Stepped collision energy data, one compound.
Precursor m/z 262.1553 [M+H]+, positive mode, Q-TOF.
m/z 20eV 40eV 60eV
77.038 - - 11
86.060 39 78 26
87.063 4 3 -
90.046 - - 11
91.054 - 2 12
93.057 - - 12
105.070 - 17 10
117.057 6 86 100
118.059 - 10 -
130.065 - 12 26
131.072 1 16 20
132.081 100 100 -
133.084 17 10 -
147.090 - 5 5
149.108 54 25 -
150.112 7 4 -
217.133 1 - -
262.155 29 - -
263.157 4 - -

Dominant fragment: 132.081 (C9H10N+) at low energy, 117.057 (C8H7N+) at high energy.
{"fragments": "149.108 C9H13N2+; 132.081 C9H10N+; 131.072 C9H9N+; 130.065 C9H8N+; 117.057 C8H7N+; 105.070 C8H9+; 93.057 C6H7N+; 91.054 C7H7+", "formula": "C14H19N3O2", "smiles": "O=C(NCc1ccc2c(c1)CNC2)C1COCCN1"}
